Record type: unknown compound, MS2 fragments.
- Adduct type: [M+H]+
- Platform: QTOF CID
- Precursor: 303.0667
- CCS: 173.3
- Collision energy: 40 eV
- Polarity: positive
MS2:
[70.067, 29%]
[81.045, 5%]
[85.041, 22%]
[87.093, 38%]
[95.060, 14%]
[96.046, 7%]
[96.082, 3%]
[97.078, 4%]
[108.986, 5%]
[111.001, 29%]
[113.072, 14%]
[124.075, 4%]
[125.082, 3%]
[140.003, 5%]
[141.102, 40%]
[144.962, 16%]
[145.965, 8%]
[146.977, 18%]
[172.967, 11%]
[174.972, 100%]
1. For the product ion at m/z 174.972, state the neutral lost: C6H12N2O
2. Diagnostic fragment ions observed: 70.067 = pyrrolinium (proline/pyrrolidine immonium)
3. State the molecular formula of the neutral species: C13H16Cl2N2O2
4. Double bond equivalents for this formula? 6
5. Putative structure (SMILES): NC1CCN(C(=O)CCOc2cc(Cl)cc(Cl)c2)C1
